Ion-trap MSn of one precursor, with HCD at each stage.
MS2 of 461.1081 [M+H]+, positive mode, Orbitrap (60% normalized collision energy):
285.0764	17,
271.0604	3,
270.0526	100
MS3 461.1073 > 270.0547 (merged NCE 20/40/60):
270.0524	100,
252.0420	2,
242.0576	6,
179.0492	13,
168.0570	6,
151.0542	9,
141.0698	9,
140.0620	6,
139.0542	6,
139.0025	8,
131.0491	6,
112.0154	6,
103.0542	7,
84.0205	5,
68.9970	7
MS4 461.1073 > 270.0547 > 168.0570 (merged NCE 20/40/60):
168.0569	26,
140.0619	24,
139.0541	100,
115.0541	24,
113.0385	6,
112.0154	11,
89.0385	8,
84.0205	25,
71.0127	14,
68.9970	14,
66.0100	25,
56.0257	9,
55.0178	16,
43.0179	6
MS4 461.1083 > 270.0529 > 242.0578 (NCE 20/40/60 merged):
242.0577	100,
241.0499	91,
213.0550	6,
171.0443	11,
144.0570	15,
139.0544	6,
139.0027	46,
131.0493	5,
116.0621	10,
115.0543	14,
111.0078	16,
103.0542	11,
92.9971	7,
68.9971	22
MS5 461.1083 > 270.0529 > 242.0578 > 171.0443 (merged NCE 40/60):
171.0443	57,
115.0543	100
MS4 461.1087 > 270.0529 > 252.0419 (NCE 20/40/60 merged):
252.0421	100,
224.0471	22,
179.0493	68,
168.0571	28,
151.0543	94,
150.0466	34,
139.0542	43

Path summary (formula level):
C22H21O11+ -(C7H11O6)-> C15H10O5+ -(CO)-> C14H10O4+
C22H21O11+ -(C7H11O6)-> C15H10O5+ -(H2O)-> C15H8O4+
1. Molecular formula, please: C22H20O11
2. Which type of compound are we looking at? Phenylpropanoids and polyketides > Flavonoids > Flavonoid glycosides
3. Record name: Wogonoside
4. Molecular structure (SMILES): COc1c(OC2OC(C(=O)O)C(O)C(O)C2O)cc(O)c2c(=O)cc(-c3ccccc3)oc12
5. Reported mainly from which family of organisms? Lamiaceae
